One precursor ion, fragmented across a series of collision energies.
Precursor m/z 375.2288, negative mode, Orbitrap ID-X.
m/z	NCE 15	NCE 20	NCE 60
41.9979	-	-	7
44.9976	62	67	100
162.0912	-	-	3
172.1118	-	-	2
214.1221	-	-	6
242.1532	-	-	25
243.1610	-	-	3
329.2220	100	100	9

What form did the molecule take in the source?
[M+HCOO]-
Product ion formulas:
329.2220 C20H29N2O2-
Assigned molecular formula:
C20H30N2O2
What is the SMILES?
CC(C)NC(=O)C1(c2ccc(NC(=O)C(C)C)cc2)CCCCC1
